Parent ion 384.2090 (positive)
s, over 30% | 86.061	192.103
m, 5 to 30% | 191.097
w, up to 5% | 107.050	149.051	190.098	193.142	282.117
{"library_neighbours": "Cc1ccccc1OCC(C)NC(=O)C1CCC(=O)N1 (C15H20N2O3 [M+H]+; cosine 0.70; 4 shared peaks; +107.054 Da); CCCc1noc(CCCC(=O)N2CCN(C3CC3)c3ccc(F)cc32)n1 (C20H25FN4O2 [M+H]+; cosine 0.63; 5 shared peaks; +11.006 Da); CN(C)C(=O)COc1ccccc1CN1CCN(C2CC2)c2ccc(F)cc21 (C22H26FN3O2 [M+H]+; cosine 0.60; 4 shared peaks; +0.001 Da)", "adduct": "[M+H]+", "formula": "C22H26FN3O2", "rdbe": "11", "smiles": "CCNC(=O)COc1ccc(CN2CCN(C3CC3)c3ccc(F)cc32)cc1", "name": "2-{4-[(4-cyclopropyl-7-fluoro-1,2,3,4-tetrahydroquinoxalin-1-yl)methyl]phenoxy}-N-ethylacetamide", "instrument": "Bruker timsTOF Pro 2", "collision_energy": "40 eV", "ccs": "275.8"}
